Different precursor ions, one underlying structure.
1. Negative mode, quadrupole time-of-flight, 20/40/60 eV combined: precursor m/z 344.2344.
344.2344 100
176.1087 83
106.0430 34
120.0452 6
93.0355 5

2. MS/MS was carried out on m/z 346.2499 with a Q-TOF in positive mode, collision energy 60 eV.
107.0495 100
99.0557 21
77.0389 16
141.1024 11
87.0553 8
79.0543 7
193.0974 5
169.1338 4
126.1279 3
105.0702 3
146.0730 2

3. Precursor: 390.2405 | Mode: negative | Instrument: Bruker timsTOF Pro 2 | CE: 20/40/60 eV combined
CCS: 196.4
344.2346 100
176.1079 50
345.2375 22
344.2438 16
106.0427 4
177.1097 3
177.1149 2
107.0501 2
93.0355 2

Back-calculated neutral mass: 345.2417 from 344.2344 as [M-H]-; 345.2426 from 346.2499 as [M+H]+; 345.2423 from 390.2405 as [M+HCOO]-.
Question: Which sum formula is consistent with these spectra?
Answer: C20H31N3O2
Question: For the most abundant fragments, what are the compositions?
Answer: from the [M+HCOO]- precursor, 344.2346 C20H30N3O2-; 176.1079 C11H14NO-
Question: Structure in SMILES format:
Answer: C1(C)CCCCN1CCNC(=O)N(Cc1cccc(O)c1)CC1CC1
